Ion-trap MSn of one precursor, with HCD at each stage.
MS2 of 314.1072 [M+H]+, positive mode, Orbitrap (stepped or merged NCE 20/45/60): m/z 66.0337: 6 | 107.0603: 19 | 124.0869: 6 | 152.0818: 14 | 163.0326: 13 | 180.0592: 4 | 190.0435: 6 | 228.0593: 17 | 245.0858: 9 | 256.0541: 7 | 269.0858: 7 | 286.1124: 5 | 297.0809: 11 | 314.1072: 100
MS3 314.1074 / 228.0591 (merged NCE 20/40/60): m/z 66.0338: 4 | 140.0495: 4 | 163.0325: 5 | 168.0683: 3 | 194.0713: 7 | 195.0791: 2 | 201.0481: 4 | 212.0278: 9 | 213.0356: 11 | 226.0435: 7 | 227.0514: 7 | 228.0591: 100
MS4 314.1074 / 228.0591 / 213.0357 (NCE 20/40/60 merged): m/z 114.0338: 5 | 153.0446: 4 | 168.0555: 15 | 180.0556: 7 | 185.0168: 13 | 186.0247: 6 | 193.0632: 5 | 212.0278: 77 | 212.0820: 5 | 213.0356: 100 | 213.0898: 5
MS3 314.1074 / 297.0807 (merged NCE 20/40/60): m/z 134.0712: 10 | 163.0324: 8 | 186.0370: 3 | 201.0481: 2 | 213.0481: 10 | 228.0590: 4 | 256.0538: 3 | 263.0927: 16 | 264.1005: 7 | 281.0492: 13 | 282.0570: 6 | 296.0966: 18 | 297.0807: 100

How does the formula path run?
C15H16N5OS+, minus H3N gives C15H13N4OS+
Question: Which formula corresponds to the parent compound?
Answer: C15H15N5OS
Question: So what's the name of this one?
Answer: 6-{5,6-dimethylthieno[2,3-d]pyrimidin-4-yl}-2-methyl-5H,6H,7H-pyrrolo[3,4-d]pyrimidin-4-ol
Question: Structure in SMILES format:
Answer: Cc1nc2c(c(=O)[nH]1)CN(c1ncnc3sc(C)c(C)c13)C2
